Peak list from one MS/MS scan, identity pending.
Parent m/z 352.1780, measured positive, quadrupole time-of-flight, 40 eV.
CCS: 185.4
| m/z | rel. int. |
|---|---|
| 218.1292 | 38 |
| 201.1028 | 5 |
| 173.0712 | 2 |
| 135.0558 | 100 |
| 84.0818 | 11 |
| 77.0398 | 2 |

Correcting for [M+H]+, the parent compound comes out at 352.1780 - 1.0073 = 351.1707 Da.
Of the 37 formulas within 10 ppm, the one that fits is C19H21N5O2 (+3.4 ppm, RDBE 12).
Top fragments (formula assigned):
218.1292 C12H16N3O+, loss of C7H6N2O
201.1028 C12H13N2O+, loss of C7H9N3O
135.0558 C7H7N2O+, loss of C12H15N3O
84.0818 C5H10N+, loss of C14H12N4O2; tetrahydropyridinium (piperidine type)
Q: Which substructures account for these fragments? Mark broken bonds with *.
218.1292 *C1CCN(C(=O)c2n[nH]c3c2CCC3)CC1
201.1028 *CCC(CC*)n1c(=O)[nH]c2ccccc21
135.0558 *C(=O)c1n[nH]c2c1CCC2
84.0818 *C1CCN(*)CC1
Confirmed: O=C(c1n[nH]c2c1CCC2)N1CCC(n2c(=O)[nH]c3ccccc32)CC1 (C19H21N5O2).
